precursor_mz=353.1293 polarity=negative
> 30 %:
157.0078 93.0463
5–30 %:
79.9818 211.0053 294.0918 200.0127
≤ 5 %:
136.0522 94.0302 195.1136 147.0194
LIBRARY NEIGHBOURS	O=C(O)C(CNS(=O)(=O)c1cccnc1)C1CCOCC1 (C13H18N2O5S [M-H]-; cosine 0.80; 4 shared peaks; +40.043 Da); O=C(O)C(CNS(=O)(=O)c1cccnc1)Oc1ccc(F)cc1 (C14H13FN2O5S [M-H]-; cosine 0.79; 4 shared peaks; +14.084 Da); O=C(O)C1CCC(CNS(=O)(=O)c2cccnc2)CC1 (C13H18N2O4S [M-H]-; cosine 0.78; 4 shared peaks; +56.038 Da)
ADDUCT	[M-H]-
CANDIDATE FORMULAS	C15H22N4O4S (+1.1 ppm), C13H24FN2O6P (+2.8 ppm), C10H23ClN8O2S (+3.5 ppm); 76 CHNOPSFCl formulas within 10 ppm
FORMULA	C15H22N4O4S
PRECURSOR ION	C15H21N4O4S-
FRAGMENTS	294.0918 C13H16N3O3S-, 200.0127 C6H6N3O3S-, 195.1136 C10H15N2O2-, 157.0078 C5H5N2O2S-, 94.0302 C5H4NO-, 93.0463 C5H5N2-, 79.9818 H2NO2S-
RDBE	7
GROUPS	amide; sulfonamide; pyridine
SMILES	NC(=O)CC(NC(=O)c1ccnc(S(N)(=O)=O)c1)C1CCCCC1
INSTRUMENT	Bruker timsTOF Pro 2
COLLISION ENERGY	40 eV
CCS	189.2
